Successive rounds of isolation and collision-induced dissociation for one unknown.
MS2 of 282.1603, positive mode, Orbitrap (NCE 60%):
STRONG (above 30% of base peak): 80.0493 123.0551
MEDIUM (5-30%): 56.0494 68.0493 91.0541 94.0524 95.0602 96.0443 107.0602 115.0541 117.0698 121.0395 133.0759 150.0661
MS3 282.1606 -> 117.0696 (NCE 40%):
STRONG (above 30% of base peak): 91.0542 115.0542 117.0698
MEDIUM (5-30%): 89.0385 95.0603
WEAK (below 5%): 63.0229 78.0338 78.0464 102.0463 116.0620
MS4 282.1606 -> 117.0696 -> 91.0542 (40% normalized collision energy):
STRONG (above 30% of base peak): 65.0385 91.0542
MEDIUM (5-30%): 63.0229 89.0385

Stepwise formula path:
C17H20N3O+ -(C8H11N3O)-> C9H9+ -(C2H2)-> C7H7+
- Which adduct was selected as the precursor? [M+H]+
- Provide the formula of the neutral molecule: C17H19N3O
- Structure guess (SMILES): NC(=O)c1cnccc1N1CCC(c2ccccc2)CC1
